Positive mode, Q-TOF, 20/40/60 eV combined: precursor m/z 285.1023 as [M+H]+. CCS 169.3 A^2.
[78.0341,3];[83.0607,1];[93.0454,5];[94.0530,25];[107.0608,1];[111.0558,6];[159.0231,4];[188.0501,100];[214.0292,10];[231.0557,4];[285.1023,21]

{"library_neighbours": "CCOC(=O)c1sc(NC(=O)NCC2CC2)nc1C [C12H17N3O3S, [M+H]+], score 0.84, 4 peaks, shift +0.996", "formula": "C11H16N4O3S", "fragments": "214.0292 C7H8N3O3S+, 188.0501 C6H10N3O2S+, 111.0558 C5H7N2O+, 94.0530 C5H6N2+, 93.0454 C5H5N2+", "smiles": "CNS(=O)(=O)c1ccc(NC(=O)NC2CCC2)nc1", "name": "3-cyclobutyl-1-[5-(methylsulfamoyl)pyridin-2-yl]urea"}
